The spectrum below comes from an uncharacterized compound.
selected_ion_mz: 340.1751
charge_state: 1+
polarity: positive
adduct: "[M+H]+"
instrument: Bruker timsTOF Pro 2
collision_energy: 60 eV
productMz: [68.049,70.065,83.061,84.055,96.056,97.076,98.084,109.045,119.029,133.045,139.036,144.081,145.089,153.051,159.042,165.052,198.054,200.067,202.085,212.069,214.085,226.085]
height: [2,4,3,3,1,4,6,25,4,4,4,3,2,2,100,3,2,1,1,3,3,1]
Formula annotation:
C16H20F3N5
Best-matching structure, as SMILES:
Cn1nncc1CN1CCN(Cc2ccc(C(F)(F)F)cc2)CC1
